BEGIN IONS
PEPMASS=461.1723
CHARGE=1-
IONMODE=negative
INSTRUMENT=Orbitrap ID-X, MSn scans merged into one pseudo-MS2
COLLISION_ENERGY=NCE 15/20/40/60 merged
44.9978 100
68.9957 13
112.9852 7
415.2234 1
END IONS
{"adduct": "[M+HCOO]-", "formula": "C22H25FN2O5", "fragments": "44.9978 CHO2-", "groups": "amide; alcohol; carbamate; benzene ring; pyrrolidine; aryl fluoride", "smiles": "C(CN(C)C(=O)C1CC(O)CN1C(=O)OCc1ccccc1)Oc1ccccc1F"}
